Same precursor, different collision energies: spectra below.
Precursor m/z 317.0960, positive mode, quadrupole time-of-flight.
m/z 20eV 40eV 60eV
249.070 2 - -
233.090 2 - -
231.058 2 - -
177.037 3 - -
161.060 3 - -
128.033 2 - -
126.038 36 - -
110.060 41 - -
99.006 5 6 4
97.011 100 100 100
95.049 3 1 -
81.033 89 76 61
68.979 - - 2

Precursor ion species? [M+H]+
Product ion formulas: 126.038 C6H8NS+, 110.060 C6H8NO+, 97.011 C5H5S+, 81.033 C5H5O+
Give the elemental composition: C16H16N2O3S
Output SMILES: O=C(NCc1ccco1)N(Cc1ccco1)Cc1cccs1
Compound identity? 1,3-bis[(furan-2-yl)methyl]-1-[(thiophen-2-yl)methyl]urea
